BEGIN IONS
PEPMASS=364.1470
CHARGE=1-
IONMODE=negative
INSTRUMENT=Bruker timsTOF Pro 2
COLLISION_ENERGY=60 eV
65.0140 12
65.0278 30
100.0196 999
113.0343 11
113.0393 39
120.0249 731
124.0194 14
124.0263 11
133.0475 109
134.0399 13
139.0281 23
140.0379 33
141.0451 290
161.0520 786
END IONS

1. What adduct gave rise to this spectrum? [M-H]-
2. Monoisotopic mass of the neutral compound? 365.1540
3. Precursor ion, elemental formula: C21H19FN3O2-
4. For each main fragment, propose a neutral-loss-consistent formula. 161.0520 C9H6FN2-; 141.0451 C9H5N2-; 140.0379 C9H4N2-; 113.0393 C9H5-
5. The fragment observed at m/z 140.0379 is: C9H4N2-
6. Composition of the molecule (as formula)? C21H20FN3O2
7. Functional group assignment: amide; benzene ring; pyrazole; aryl fluoride
8. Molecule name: 5-(4-fluorophenyl)-N-{[(2R,3S)-2-phenyloxolan-3-yl]methyl}-1H-pyrazole-3-carboxamide
9. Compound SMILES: O=C(NCC1CCOC1c1ccccc1)c1cc(-c2ccc(F)cc2)[nH]n1
